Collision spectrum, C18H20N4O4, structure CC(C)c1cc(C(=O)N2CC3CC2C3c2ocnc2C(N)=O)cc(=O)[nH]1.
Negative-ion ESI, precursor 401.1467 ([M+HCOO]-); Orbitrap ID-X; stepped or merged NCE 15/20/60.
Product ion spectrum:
41.998 9 CNO-
44.998 9
65.998 3 C3NO-
108.081 2 C7H10N-
136.076 20
203.082 3 C11H11N2O2-
205.097 6 C11H13N2O2-
229.098 6 C13H13N2O2-
271.108 3
312.135 35 C17H18N3O3-
355.141 100 C18H19N4O4-
